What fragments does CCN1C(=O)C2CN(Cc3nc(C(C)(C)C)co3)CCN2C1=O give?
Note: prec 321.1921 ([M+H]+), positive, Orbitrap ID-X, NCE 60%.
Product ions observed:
54.0337  508
56.0494  140
57.0697  271
68.0493  248
70.0650  82
97.0758  999
110.0963  158
125.0708  151
126.0912  223
153.0658  178
167.0815  94
196.1081  599
